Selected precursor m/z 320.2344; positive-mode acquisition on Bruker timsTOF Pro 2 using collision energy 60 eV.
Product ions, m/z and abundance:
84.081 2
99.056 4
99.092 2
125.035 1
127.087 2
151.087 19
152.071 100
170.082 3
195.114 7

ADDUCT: [M+H]+
FORMULA: C18H29N3O2
NAME: 1-(5-tert-butyl-1,2-oxazole-3-carbonyl)-4-cyclopentyl-1,4-diazepane
SMILES: CC(C)(C)c1cc(C(=O)N2CCCN(C3CCCC3)CC2)no1
